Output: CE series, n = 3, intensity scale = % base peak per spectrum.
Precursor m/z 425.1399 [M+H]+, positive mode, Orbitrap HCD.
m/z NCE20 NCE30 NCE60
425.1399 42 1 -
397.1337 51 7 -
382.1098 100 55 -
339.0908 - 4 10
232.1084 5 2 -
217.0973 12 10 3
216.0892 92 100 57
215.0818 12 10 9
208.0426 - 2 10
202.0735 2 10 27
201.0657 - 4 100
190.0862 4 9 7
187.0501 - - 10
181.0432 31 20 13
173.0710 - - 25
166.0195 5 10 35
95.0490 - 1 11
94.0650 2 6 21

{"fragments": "201.0657 C11H9N2O2+, 187.0501 C10H7N2O2+, 173.0710 C10H9N2O+, 95.0490 C6H7O+, 94.0650 C6H8N+", "formula": "C20H20N6O3S", "smiles": "COc1cc(OC)cc(-n2nnc(-c3nsc(Nc4ccccc4OC)n3)c2C)c1"}
